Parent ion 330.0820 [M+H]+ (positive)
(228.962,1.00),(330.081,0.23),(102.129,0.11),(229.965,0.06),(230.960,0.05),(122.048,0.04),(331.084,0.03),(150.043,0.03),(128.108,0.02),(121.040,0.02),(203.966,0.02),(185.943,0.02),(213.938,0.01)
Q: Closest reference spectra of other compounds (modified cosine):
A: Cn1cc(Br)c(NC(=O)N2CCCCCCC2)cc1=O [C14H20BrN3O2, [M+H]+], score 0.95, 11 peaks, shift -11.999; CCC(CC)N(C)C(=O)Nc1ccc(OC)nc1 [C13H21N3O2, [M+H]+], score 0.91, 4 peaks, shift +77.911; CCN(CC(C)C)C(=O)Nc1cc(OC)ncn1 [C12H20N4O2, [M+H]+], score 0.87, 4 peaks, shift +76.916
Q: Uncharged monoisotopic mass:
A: 329.0739
Q: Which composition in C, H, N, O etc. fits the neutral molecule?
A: C13H20BrN3O2
Q: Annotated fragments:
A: 228.962 C7H6BrN2O2+; 122.048 C6H6N2O+; 102.129 C6H16N+
Q: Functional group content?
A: urea; pyridine; aryl bromide
Q: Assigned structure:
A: CCCN(CCC)C(=O)Nc1cc(=O)n(C)cc1Br
Q: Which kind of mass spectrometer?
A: Bruker timsTOF Pro 2
Q: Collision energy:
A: 20/40/60 eV combined
